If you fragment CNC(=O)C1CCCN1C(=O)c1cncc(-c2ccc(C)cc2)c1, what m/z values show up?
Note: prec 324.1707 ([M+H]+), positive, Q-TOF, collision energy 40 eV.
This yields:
>30%: [168.0815 [C12H10N+], 196.0762 [C13H10NO+]]
5-30%: [141.0704, 167.0739 [C12H9N+]]
<5%: [153.0583 [C11H7N+]]
